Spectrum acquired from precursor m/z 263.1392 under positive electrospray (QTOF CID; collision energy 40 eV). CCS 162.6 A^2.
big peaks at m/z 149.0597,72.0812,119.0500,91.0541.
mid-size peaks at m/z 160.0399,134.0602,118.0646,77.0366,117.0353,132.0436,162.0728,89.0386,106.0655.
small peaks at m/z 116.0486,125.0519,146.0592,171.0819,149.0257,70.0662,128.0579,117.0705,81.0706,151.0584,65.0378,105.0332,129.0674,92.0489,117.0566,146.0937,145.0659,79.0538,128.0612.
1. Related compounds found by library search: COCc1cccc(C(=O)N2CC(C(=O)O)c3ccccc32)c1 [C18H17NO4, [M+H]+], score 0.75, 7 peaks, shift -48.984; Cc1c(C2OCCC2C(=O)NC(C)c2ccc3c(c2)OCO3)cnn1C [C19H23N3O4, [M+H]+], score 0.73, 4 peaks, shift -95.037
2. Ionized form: [M+H]+
3. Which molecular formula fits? C14H18N2O3
4. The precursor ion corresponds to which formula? C14H19N2O3+
5. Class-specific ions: 91.0541 = benzyl/tropylium
6. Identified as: methyl 3-({[(2-methylcyclopropyl)carbamoyl]amino}methyl)benzoate
7. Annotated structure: COC(=O)c1cccc(CNC(=O)NC2CC2C)c1
